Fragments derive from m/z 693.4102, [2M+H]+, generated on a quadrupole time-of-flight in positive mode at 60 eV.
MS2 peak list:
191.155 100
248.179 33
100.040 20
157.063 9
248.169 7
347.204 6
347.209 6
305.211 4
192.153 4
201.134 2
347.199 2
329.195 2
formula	C18H26N4O3
groups	amide; aniline nitrogen; benzene ring
smiles	CC(=O)NCC(=O)NCC(=O)Nc1cccc(N2CCCCCC2)c1
